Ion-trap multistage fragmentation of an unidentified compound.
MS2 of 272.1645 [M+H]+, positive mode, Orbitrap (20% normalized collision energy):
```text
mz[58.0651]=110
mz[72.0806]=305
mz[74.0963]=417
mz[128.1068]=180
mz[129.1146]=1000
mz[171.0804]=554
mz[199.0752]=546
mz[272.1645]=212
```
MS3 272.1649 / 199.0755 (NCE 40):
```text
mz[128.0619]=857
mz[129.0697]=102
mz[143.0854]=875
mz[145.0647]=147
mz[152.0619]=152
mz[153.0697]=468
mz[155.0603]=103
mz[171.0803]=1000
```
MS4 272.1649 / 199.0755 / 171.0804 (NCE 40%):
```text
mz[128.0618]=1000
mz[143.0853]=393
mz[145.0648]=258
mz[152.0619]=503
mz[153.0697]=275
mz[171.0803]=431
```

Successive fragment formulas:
C17H22NO2+, minus C4H11N gives C13H11O2+, minus CO gives C12H11O+
FORMULA: C17H21NO2
NAME: Napropamide
SMILES: CCN(CC)C(=O)C(C)Oc1cccc2ccccc12
